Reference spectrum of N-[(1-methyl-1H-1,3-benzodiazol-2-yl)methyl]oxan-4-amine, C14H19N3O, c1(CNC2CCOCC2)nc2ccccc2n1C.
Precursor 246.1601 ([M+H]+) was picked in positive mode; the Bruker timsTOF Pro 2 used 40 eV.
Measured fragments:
dominant (over 30%)	133.0766 [C8H9N2+]	145.0766 [C9H9N2+]
intermediate (5 to 30%)	92.0503
minor (up to 5%)	70.0660 [C4H8N+]	77.0394 [C6H5+]	104.0499	118.0635	128.0499 [C9H6N+]
Collision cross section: 159.0
